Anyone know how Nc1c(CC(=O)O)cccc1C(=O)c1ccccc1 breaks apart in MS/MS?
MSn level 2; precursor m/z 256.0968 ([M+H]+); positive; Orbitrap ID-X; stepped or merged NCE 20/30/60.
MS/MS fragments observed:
95.0491(9)|104.0494(13) [C7H6N+]|105.0334(11) [C7H5O+]|132.0444(20) [C8H6NO+]|150.0549(13) [C8H8NO2+]|160.0393(6) [C9H6NO2+]|165.0699(6) [C13H9+]|167.0729(8) [C12H9N+]|
182.0965(2) [C13H12N+]|195.0678(15) [C13H9NO+]|209.0836(4) [C14H11NO+]|210.0913(100) [C14H12NO+]|238.0863(34) [C15H12NO2+]|256.0968(12) [C15H14NO3+]
